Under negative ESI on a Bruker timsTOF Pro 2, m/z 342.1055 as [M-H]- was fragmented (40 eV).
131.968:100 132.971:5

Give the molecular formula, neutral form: C15H22ClN3O2S
How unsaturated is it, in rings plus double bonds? 6
Structural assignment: c1(NC(=O)NC2CCN(CC3CCOC3)CC2)ccsc1Cl
